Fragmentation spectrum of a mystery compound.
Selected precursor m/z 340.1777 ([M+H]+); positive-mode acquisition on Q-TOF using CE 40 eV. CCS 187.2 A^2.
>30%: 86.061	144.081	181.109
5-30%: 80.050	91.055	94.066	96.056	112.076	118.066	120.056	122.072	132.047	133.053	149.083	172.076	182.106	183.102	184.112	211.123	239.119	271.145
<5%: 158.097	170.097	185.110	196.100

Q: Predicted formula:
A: C18H21N5O2
Q: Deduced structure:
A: COC1CC(c2ncn[nH]2)N(Cc2cc(-c3ccc(C)cc3)no2)C1
